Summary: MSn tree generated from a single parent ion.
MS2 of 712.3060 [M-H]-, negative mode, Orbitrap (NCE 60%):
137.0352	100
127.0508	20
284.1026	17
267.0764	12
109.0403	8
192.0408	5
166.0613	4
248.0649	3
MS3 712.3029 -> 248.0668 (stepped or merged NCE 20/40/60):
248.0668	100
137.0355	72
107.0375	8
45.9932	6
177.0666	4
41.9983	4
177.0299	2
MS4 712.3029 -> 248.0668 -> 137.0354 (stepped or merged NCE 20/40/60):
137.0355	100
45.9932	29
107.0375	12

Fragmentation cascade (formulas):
C32H42N9O10- -(C21H32N6O6)-> C11H10N3O4- -(C5H5NO2)-> C6H5N2O2-
FORMULA: C32H43N9O10
SMILES: CC(=O)NC(CCCN=C(N)N)C(=O)NC(CCC(=O)O)C(=O)NC(C(=O)NC(Cc1ccccc1)C(=O)Nc1ccc([N+](=O)[O-])cc1)C(C)O
NAME: RETF
